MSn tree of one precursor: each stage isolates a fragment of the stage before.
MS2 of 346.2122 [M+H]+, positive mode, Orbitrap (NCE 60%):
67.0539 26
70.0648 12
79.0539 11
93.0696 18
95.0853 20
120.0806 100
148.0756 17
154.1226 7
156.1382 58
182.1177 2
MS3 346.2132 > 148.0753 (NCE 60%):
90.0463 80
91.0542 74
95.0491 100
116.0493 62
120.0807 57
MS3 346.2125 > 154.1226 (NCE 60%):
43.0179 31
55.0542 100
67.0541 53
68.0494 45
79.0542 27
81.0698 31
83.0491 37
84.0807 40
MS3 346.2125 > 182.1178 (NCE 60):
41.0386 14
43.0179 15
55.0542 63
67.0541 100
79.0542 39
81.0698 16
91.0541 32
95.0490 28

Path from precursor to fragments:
C19H28N3O3+ -(C10H18N2O2)-> C9H10NO+
C19H28N3O3+ -(C10H12N2O2)-> C9H16NO+
C19H28N3O3+ -(C9H12N2O)-> C10H16NO2+
Which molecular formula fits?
C19H27N3O3
Top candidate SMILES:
CNC(=O)c1ccc(CNC(=O)N2CCC(C3CCOCC3)C2)cc1
